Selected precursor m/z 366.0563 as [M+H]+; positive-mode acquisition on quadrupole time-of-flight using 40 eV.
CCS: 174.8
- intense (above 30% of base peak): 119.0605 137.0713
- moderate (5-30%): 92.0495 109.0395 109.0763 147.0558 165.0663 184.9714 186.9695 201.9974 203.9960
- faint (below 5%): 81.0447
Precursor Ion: C14H17BrN5O2+
Fragments: 201.9974 C6H9BrN3+, 184.9714 C6H6BrN2+, 165.0663 C8H9N2O2+, 147.0558 C8H7N2O+, 137.0713 C7H9N2O+, 119.0605 C7H7N2+, 109.0763 C6H9N2+, 92.0495 C6H6N+
Formula: C14H16BrN5O2
Rdbe: 9
Groups: amide, pyrazole, pyrimidine, aryl bromide
Smiles: CC(NC(=O)c1c[nH]nc1C1CCOC1)c1ncc(Br)cn1
Name: N-[1-(5-bromopyrimidin-2-yl)ethyl]-3-(oxolan-3-yl)-1H-pyrazole-4-carboxamide
